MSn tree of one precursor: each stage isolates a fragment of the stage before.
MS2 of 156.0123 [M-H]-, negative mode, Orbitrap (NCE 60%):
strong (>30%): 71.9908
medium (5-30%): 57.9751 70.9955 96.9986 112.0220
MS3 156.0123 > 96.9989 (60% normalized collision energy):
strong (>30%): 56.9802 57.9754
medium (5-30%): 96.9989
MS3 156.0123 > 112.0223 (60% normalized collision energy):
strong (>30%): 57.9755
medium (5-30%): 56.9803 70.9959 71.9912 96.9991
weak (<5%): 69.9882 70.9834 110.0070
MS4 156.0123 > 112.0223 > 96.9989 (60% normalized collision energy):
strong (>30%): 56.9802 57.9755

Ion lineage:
C6H6NO2S- -(C2H3O2)-> C4H3NS-
C6H6NO2S- -(CO2)-> C5H6NS- -(CH3)-> C4H3NS-
Molecular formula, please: C6H7NO2S. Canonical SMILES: Cc1nsc(C)c1C(=O)O.
